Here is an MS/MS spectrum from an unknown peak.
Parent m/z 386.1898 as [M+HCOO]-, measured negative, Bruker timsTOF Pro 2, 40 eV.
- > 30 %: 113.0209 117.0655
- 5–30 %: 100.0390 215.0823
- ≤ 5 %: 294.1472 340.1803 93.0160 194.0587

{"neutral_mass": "341.1915", "formula": "C17H25F2N3O2", "smiles": "CC(C)N1CCC(NC(=O)NCCCO)C1c1ccc(F)c(F)c1"}
